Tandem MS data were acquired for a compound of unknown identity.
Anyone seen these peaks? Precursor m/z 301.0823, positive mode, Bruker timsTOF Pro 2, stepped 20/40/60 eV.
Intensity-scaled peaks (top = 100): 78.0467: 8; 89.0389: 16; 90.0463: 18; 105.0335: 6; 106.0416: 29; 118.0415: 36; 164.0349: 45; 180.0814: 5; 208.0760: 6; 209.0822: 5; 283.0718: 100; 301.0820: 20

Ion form [M+H]+; neutral M computed as 301.0823 - 1.0073 = 300.0750.
Of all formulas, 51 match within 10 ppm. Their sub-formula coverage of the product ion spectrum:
C15H18ClFOS -0.2 ppm, 78%
C14H18FO2PS +0.4 ppm, 78%
C7H14ClFN6O4 +0.4 ppm, 88%
C15H12N2O5 +1.3 ppm, 98%
C10H13ClN6O3 +4.2 ppm, 94%
The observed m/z 208.0760 matches C14H10NO+, which is contained in C15H12N2O5 and absent from C10H13ClN6O3.
Highest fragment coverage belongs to C15H12N2O5, which deviates by +1.3 ppm and has RDBE 11.
Observed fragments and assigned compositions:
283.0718 C15H11N2O4+, loss of water (H2O)
164.0349 C8H6NO3+, loss of C7H7NO2
118.0415 C8H6O+, loss of C7H7N2O4
106.0416 C7H6O+, loss of C8H7N2O4
90.0463 C7H6+, loss of C8H7N2O5
89.0389 C7H5+, loss of C8H8N2O5
78.0467 C6H6+, loss of C9H7N2O5
The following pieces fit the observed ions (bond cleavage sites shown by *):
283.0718 *C(=O)c1cccc(NC(=O)c2ccc([N+](=O)[O-])c(C)c2)c1
118.0415 *C(=O)c1ccc(*)c(C)c1
106.0416 *C(=O)c1cccc(*)c1
90.0463 *c1ccc(*)c(C)c1
Confirmed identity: 3-(3-methyl-4-nitrobenzamido)benzoic acid, C15H12N2O5, Cc1cc(C(=O)Nc2cccc(C(=O)O)c2)ccc1[N+](=O)[O-]
